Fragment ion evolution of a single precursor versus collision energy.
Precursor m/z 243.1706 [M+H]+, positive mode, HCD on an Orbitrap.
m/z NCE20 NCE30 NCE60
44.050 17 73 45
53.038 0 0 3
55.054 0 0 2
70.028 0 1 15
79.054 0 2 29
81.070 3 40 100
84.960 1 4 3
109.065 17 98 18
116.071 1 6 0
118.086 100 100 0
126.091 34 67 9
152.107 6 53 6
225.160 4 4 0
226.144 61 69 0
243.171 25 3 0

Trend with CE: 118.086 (C5H12NO2+) dominant early, 81.070 (C6H9+) dominant late.
For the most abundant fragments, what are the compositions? 226.144 C12H20NO3+; 152.107 C9H14NO+; 126.091 C7H12NO+; 118.086 C5H12NO2+; 109.065 C7H9O+; 81.070 C6H9+; 79.054 C6H7+; 70.028 C3H4NO+. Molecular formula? C12H22N2O3. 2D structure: CCOC(=O)C(C)NC(=O)C1CCCC1CN.
